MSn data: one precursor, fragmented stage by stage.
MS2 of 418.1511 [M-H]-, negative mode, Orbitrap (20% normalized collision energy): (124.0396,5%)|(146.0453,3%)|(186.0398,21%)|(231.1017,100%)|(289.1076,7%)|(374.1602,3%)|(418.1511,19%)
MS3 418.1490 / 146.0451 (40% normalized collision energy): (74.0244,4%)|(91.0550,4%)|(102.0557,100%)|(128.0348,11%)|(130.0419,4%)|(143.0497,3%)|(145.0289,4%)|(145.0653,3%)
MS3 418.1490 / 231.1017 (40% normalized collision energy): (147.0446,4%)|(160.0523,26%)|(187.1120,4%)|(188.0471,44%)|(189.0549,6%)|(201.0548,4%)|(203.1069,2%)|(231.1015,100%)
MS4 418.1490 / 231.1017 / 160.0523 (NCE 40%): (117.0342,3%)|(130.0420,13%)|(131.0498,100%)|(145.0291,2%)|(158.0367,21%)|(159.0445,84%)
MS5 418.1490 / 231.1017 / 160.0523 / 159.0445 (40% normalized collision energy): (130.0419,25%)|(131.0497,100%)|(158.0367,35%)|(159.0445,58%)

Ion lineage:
C21H24NO8-, minus C16H16O4 gives C5H8NO4-
C21H24NO8-, minus C7H9NO5 gives C14H15O3-, minus C4H7O gives C10H8O2-, minus H gives C10H7O2-
Formula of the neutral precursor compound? C21H25NO8
Class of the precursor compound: Organic acids and derivatives > Carboxylic acids and derivatives > Amino acids, peptides, and analogues
Report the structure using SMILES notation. CCCCc1cc(=O)oc2c(C)c(OCC(=O)NC(CCC(=O)O)C(=O)O)ccc12
Give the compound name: EiM07-16978
